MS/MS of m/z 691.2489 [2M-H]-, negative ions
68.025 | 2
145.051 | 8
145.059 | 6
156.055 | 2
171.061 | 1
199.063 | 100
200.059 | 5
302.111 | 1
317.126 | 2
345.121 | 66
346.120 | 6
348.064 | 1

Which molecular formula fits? C17H14N8O. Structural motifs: amide; benzene ring; pyridine. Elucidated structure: Cc1nc(-c2cccc(NC(=O)c3ccnc(-n4cncn4)c3)c2)n[nH]1. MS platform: Bruker timsTOF Pro 2. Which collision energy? 60 eV. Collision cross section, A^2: 265.1.
